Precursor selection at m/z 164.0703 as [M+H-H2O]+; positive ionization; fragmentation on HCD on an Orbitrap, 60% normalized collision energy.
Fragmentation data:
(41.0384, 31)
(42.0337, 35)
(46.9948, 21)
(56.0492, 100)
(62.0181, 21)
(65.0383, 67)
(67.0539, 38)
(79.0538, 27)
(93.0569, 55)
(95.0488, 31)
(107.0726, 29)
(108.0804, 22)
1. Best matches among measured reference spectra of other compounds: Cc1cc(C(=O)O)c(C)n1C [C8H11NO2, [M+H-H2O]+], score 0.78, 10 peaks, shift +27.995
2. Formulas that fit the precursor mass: C7H13F2NS (-0.5 ppm), C9H11NO3 (-1.7 ppm), C4H12ClN5O (+3.0 ppm)
3. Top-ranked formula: C9H11NO3
4. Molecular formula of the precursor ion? C9H10NO2+
5. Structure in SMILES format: CC1CCc2onc(C(=O)O)c2C1
